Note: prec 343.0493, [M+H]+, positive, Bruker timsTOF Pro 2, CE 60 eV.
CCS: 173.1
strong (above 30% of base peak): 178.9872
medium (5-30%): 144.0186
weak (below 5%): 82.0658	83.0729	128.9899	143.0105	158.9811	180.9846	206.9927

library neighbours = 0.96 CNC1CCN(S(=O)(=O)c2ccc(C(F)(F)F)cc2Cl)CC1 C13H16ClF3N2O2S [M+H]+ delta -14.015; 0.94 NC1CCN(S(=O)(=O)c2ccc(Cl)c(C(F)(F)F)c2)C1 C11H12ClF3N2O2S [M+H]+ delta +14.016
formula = C12H14ClF3N2O2S
smiles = FC(F)(F)c1ccc(S(=O)(=O)N2CCC(N)CC2)c(Cl)c1
